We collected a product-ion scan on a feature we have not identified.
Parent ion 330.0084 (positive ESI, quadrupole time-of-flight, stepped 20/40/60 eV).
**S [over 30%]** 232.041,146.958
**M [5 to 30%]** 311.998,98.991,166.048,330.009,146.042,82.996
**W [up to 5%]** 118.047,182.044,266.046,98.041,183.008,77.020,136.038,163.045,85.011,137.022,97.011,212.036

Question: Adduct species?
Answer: [M+H]+
Question: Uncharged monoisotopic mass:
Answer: 329.0003
Question: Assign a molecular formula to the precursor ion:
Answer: C10H11F3NO4S2+
Question: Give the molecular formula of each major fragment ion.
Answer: 311.998 C10H9F3NO3S2+, 166.048 C6H7F3NO+, 118.047 C5H6F2N+
Question: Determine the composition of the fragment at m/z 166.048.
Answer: C6H7F3NO+
Question: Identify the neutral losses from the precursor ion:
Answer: H2O (water) to 311.998
Question: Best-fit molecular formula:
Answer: C10H10F3NO4S2
Question: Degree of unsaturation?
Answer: 5
Question: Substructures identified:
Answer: carboxylic acid; sulfonamide; pyrrolidine; thiophene; trifluoromethyl
Question: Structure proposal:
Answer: O=C(O)C1(C(F)(F)F)CCN(S(=O)(=O)c2cccs2)C1
